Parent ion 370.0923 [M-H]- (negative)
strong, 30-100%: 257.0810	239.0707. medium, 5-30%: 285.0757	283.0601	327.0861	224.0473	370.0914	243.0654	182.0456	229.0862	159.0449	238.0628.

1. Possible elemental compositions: C20H18FNO3S (+1.2 ppm), C19H17NO7 (-2.5 ppm), C14H14N9O2P (-3.3 ppm), C9H18ClF4N5O4 (+3.3 ppm); 60 CHNOPSFCl formulas within 5 ppm
2. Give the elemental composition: C19H17NO7
3. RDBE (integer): 12
4. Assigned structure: C12CC(=O)C(C(N)=O)=C(O)C1(O)C(=O)C1=C(O)c3c(O)cccc3CC1C2
5. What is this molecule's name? Incyclinide
6. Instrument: Orbitrap ID-X, MSn scans merged into one pseudo-MS2
7. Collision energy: merged NCE 20/30/40/60
